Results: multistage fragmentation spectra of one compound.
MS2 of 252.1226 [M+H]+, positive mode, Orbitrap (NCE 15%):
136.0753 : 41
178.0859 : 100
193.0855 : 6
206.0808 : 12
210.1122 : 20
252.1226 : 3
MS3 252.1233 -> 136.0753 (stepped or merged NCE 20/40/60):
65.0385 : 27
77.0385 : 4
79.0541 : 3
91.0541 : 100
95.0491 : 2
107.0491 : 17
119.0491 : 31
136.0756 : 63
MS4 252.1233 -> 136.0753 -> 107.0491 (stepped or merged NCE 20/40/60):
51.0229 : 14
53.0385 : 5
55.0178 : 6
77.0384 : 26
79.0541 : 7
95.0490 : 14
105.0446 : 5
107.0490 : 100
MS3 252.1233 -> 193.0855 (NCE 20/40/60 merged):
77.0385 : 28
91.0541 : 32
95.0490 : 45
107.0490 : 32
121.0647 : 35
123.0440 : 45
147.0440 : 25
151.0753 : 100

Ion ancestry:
C13H18NO4+ -(C5H8O3)-> C8H10NO+ -(CH3N)-> C7H7O+
C13H18NO4+ -(C2H5NO)-> C11H13O3+
1. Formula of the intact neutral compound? C13H17NO4
2. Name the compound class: Amino acids, peptides, and analogues
3. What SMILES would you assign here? CCOC(=O)C(Cc1ccc(O)cc1)NC(C)=O
